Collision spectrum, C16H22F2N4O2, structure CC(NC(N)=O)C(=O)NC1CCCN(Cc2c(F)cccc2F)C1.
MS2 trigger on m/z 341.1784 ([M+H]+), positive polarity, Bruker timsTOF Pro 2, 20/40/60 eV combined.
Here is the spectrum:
84.081 Th, 3
101.020 Th, 2
112.076 Th, 5
127.036 Th, 100
210.109 Th, 57
227.136 Th, 6
237.120 Th, 3
298.173 Th, 33
324.152 Th, 7
341.179 Th, 57
Ion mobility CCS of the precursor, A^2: 179.3
